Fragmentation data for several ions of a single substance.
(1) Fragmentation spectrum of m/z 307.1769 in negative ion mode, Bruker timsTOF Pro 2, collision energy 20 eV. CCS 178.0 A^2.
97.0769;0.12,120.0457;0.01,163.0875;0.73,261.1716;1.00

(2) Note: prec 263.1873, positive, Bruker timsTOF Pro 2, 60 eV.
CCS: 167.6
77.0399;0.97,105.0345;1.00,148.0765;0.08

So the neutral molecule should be 262.1787 from 307.1769 as [M+HCOO]-; 262.1800 from 263.1873 as [M+H]+.
What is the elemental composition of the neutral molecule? C14H22N4O. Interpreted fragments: from the [M+HCOO]- precursor, 261.1716 C14H21N4O-, 97.0769 C5H9N2-. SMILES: CCC(C)NC(N)=NCCNC(=O)c1ccccc1.
